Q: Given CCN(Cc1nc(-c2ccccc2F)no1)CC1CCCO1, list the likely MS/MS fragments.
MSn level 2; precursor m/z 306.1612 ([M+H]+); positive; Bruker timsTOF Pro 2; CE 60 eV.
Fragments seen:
142.123 41
114.092 4
98.097 100
85.065 15
83.050 6
72.081 22
71.050 2
Collision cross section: 171.8
